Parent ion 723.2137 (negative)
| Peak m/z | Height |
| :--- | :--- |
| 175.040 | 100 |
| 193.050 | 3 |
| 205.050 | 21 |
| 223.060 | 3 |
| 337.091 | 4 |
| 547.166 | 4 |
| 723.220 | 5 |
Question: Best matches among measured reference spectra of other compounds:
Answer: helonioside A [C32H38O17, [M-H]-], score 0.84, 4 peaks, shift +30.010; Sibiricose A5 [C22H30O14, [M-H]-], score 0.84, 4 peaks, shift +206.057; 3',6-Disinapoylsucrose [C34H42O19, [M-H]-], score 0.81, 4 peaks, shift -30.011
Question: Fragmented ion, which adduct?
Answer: [M-H]-
Question: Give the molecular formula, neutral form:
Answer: C33H40O18
Question: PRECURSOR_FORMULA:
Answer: C33H39O18-
Question: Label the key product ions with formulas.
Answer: 547.166 C23H31O15-, 337.091 C16H17O8-, 205.050 C11H9O4-, 175.040 C10H7O3-
Question: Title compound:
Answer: 1-Sinapoyl-2-feruloylgentiobiose
Question: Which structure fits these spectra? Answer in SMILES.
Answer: COc1cc(C=CC(=O)OC2C(OC(=O)C=Cc3cc(OC)c(O)c(OC)c3)OC(COC3OC(CO)C(O)C(O)C3O)C(O)C2O)ccc1O
Question: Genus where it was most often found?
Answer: Brassica
Question: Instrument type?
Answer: Orbitrap ID-X
Question: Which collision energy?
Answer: NCE 20
